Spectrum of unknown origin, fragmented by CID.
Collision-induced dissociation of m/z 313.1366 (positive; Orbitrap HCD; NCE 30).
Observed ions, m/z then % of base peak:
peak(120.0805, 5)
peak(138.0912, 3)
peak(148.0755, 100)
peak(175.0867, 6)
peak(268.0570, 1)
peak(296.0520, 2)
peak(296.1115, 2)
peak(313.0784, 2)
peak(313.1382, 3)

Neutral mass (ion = [M+H-H2O]+): 313.1366 + 17.0033 = 330.1399 Da.
Taking C18H22N2O2S from the 28 candidates at 5 ppm (-0.9 ppm error, RDBE 9).
Reading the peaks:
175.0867 C10H11N2O+, loss of C8H10S
148.0755 C9H10NO+, loss of C9H11NS
120.0805 C8H10N+, loss of C10H11NOS
Substructures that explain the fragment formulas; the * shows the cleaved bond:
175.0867 *CNC(=O)c1cccc(N(C)C)c1
148.0755 *C(=O)c1cccc(N(C)C)c1
120.0805 *c1cccc(N(C)C)c1
The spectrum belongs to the C18H22N2O2S compound CN(C)c1cccc(C(=O)NCC2(O)CCCc3sccc32)c1.
Stereo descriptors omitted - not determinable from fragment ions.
